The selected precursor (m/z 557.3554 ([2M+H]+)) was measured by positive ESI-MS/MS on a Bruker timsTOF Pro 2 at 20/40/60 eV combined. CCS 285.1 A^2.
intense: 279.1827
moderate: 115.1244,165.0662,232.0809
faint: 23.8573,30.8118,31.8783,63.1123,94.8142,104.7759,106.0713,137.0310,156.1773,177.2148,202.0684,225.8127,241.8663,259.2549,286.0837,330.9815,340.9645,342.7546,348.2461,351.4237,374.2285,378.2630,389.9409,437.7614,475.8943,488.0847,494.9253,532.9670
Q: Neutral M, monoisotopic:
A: 278.1743
Q: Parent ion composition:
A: C28H45N8O4+
Q: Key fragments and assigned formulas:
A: 279.1827 C14H23N4O2+; 165.0662 C8H9N2O2+; 115.1244 C6H15N2+
Q: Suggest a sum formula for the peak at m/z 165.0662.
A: C8H9N2O2+
Q: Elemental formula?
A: C14H22N4O2
Q: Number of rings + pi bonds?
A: 6
Q: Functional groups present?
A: amide; secondary amine; piperazine; pyrimidine
Q: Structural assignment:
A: Cc1nc(C)c(CC(=O)N2CC(C)NC(C)C2)c(=O)[nH]1
